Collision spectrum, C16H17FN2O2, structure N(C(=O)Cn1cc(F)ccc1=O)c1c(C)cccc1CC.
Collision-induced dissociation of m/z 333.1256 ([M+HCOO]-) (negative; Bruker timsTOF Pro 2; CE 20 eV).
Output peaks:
172.0765 37
216.0663 12
269.1297 53 C16H17N2O2-
289.1351 23 C16H18FN2O2-
313.1188 24
333.1254 100
CCS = 267.8
